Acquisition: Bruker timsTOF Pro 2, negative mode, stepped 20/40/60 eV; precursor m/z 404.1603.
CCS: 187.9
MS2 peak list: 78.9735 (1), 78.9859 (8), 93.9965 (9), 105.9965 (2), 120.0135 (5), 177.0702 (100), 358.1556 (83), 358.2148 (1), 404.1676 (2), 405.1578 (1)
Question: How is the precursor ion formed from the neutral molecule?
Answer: [M+HCOO]-
Question: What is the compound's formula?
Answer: C14H25N5O4S
Question: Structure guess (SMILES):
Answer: COCCn1cc(CNC(=O)N2CCCN(S(C)(=O)=O)CC2)cn1
